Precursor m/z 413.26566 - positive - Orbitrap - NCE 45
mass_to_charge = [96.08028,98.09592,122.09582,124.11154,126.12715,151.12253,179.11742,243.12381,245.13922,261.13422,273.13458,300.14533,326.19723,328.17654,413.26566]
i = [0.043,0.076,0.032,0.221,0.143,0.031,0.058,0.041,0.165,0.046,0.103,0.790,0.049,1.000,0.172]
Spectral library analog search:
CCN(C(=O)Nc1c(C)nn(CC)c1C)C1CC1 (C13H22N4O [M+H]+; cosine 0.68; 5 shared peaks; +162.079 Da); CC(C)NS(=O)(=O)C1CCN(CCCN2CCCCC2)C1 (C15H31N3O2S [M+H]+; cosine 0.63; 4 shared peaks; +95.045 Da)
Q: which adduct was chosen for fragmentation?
[M+H]+
Which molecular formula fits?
C22H32N6O2
Can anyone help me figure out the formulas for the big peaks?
328.17654 C17H22N5O2+, 300.14533 C15H18N5O2+, 124.11154 C8H14N+
Give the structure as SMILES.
Cc1cc(C)c2c(N3CCOCC3)nc(C(=O)NCCCN3CCCCC3)nc2n1
